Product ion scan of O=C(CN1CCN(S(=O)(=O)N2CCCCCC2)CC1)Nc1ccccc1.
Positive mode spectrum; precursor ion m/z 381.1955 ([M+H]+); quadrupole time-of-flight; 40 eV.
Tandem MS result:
peaks = [(282.0918, 2), (260.1429, 6), (254.0952, 3), (218.1289, 8), (217.1209, 4), (175.0872, 11), (165.0508, 7), (163.0541, 100), (161.0712, 2), (132.0448, 13), (113.0712, 6), (112.1126, 10), (106.0656, 5), (99.0920, 49), (97.0765, 21), (85.0760, 28), (84.0680, 3), (70.0655, 3)]
